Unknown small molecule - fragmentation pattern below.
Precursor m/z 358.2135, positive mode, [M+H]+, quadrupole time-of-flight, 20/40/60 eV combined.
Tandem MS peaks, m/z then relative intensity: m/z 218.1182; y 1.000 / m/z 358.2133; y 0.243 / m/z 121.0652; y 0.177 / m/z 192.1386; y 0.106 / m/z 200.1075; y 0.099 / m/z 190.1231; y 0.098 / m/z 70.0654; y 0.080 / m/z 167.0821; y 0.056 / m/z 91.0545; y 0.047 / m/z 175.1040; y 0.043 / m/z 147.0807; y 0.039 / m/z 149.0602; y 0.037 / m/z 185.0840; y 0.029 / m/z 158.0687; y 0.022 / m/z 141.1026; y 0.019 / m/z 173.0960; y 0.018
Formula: C20H27N3O3
Smiles: C1(Cc2cccc(OC)c2)CCCN1C(=O)NC1CCN(C2CC2)C1=O
Name: N-(1-cyclopropyl-2-oxopyrrolidin-3-yl)-2-[(3-methoxyphenyl)methyl]pyrrolidine-1-carboxamide
